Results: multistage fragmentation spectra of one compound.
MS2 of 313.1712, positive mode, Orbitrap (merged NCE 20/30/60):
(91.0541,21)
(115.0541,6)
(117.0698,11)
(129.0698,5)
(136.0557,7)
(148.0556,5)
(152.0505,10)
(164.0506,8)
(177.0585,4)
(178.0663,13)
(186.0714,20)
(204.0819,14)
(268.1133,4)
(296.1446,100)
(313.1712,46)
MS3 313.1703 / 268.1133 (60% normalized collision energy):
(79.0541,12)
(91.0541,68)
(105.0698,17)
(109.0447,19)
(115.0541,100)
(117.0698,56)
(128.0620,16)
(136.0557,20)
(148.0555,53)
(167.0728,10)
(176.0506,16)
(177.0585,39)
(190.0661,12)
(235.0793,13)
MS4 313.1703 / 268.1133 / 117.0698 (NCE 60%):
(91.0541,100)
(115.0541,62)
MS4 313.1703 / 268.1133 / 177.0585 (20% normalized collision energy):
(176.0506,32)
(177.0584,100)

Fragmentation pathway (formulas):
C19H22FN2O+, minus C2H7N gives C17H15FNO+, minus C8H6FNO gives C9H9+
C19H22FN2O+, minus C2H7N gives C17H15FNO+, minus C7H7 gives C10H8FNO+
ADDUCT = [M+H]+
FORMULA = C19H21FN2O
SMILES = NC(=O)c1c(F)cccc1N1CCC(Cc2ccccc2)CC1
